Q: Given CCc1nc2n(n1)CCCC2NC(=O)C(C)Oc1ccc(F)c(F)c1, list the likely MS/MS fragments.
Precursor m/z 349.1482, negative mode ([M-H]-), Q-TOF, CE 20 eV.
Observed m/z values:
**abundant (30-100%)** 129.0159 [C6H3F2O-]	277.1278 [C14H15F2N4-]	349.1485 [C17H19F2N4O2-]
**less abundant (5-30%)** 96.0570 [C4H6N3-]
**low abundance (0-5%)** 128.0318
